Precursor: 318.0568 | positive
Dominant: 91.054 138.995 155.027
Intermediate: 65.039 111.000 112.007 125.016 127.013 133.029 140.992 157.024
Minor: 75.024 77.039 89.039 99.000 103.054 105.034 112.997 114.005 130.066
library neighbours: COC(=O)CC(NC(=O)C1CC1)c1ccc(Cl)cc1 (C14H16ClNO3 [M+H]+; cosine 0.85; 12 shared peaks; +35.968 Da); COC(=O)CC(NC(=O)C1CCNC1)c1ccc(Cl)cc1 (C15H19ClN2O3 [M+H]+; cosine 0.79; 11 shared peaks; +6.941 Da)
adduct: [M+H]+
candidate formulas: C13H16ClNO4S (+2.1 ppm), C10H15Cl2F2N3O2 (-4.5 ppm), C8H10F3N3O7 (+7.7 ppm), C14H11N3O4S (+7.9 ppm), C16H12FNO3S (-8.4 ppm); 72 CHNOPSFCl formulas within 10 ppm
formula: C13H16ClNO4S
diagnostic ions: 125.016 = chlorobenzyl; 91.054 = benzyl/tropylium; 77.039 = phenyl
name: methyl 2-(3-chlorophenyl)-2-(1,1-dioxo-1lambda6-thiomorpholin-4-yl)acetate
smiles: COC(=O)C(c1cccc(Cl)c1)N1CCS(=O)(=O)CC1
instrument: Bruker timsTOF Pro 2
collision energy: 60 eV
ccs: 171.6
